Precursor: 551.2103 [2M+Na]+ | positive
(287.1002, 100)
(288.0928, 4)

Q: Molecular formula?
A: C13H16N2O4
Q: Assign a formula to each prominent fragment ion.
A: 287.1002 C13H16N2NaO4+
Q: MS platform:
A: Bruker timsTOF Pro 2
Q: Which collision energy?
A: 20/40/60 eV combined
Q: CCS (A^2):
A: 217.1
